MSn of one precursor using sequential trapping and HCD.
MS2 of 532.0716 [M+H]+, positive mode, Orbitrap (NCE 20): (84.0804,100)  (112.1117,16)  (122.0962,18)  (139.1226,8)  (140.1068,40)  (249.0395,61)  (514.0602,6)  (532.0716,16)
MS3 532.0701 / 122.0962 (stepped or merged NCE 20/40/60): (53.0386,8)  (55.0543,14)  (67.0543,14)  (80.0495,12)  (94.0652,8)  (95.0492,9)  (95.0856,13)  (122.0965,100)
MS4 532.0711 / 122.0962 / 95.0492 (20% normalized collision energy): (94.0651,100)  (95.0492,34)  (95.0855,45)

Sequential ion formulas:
C21H22F3IN3O2+, minus C13H10F3IN2O2 gives C8H12N+
1. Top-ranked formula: C21H21F3IN3O2
2. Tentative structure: N(c1ccc(I)cc1F)c1c(C(=O)N2CC(O)(C3CCCCN3)C2)ccc(F)c1F
3. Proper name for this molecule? Cobimetinib
